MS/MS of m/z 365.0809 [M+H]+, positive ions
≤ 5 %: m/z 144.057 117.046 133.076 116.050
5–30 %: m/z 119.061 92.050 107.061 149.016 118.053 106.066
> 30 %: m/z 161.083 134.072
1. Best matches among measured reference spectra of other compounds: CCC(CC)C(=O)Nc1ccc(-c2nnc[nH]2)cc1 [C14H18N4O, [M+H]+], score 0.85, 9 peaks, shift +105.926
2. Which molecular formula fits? C19H13ClN4O2
3. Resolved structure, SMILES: c1cccc2c(O)c(C(=O)Nc3cccc(-c4nnc[nH]4)c3)cc(Cl)c12
4. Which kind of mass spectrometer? Bruker timsTOF Pro 2
5. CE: 60 eV
6. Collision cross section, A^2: 196.9
